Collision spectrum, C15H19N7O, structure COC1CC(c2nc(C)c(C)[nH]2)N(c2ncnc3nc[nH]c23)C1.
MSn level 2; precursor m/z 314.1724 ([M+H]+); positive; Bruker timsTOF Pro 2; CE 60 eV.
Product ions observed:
above 30% of base peak: m/z 132.0677 [C8H8N2+] / 147.0924 [C9H11N2+] / 160.0624 [C7H6N5+]
5-30%: m/z 78.0348 [C5H4N+] / 119.0358 [C5H3N4+] / 131.0613 [C8H7N2+] / 159.0671 [C8H7N4+] / 186.0782 [C9H8N5+]
CCS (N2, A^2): 174.1
